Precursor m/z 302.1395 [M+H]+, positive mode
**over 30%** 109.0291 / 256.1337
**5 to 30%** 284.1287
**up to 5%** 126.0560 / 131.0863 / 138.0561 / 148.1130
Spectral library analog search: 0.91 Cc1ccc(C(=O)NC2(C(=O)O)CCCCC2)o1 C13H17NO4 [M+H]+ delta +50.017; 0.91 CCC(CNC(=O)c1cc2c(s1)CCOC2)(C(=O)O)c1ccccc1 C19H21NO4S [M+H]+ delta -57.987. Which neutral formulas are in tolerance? C10H19N7O2S (+0.4 ppm), C17H19NO4 (+2.7 ppm), C12H19F4NO3 (+7.0 ppm), C10H16FN7O3 (+7.8 ppm); 31 CHNOPSFCl formulas within 10 ppm. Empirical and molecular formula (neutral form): C17H19NO4. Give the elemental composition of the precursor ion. C17H20NO4+. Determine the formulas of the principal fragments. 284.1287 C17H18NO3+; 256.1337 C16H18NO2+; 109.0291 C6H5O2+. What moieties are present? carboxylic acid, amide, benzene ring, furan. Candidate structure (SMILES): CCC(CNC(=O)c1coc(C)c1)(C(=O)O)c1ccccc1. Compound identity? 2-{[(5-methylfuran-3-yl)formamido]methyl}-2-phenylbutanoic acid. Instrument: Bruker timsTOF Pro 2. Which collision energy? 20 eV. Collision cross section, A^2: 166.2.
